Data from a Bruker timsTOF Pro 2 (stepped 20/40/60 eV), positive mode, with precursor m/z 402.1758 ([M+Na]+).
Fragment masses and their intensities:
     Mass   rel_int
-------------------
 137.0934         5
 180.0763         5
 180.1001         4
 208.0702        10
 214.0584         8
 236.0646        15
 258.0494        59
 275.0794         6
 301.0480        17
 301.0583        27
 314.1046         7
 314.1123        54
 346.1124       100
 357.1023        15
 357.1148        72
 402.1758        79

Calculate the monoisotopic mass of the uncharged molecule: 379.1856
Molecular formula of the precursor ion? C17H25N5NaO5+
Identify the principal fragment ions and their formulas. 357.1148 C15H18N4NaO5+; 357.1023 C14H16N5NaO5+; 346.1124 C13H17N5NaO5+; 314.1123 C14H17N3NaO4+; 258.0494 C10H9N3NaO4+; 214.0584 C9H9N3NaO2+; 180.1001 C8H15NNaO2+; 180.0763 C8H10N3O2+
What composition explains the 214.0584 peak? C9H9N3NaO2+
Which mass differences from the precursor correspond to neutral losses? C2H7N (dimethylamine or ethylamine) to 357.1148; C4H8 (butene) to 346.1124
Formula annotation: C17H25N5O5
Double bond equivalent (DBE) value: 8
Functional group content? amide; urea; carbamate
In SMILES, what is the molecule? CCNC(=O)NC(=O)Cn1nc2c(cc1=O)CN(C(=O)OC(C)(C)C)CC2
